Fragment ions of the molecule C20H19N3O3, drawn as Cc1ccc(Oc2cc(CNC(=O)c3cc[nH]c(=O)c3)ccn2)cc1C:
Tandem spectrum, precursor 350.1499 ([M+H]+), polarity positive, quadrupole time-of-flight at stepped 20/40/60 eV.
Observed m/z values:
peakList:
- [94.0291, 13, "C5H4NO+"]
- [122.0241, 21, "C6H4NO2+"]
- [184.1125, 16, "C13H14N+"]
- [197.0836, 7, "C13H11NO+"]
- [212.1071, 4, "C14H14NO+"]
- [213.1135, 5, "C14H15NO+"]
- [227.1185, 5, "C14H15N2O+"]
- [350.1504, 100, "C20H20N3O3+"]
